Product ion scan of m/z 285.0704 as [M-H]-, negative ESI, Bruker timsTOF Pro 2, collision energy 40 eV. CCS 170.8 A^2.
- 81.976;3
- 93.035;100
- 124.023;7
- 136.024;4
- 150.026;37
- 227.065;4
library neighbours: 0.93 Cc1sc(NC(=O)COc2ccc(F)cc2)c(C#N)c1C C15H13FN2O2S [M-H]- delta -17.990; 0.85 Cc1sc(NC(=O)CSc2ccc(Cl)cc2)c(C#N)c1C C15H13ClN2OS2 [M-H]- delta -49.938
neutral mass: 286.0776
candidate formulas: C15H14N2O2S (+0.3 ppm), C13H8F2N6 (-0.6 ppm), C15H11FN2O3 (+8.1 ppm); 43 CHNOPSFCl formulas within 10 ppm
formula: C15H14N2O2S
fragments: 150.026 C7H6N2S-, 124.023 C6H6NS-, 93.035 C6H5O-
smiles: Cc1sc(NC(=O)COc2ccccc2)c(C#N)c1C
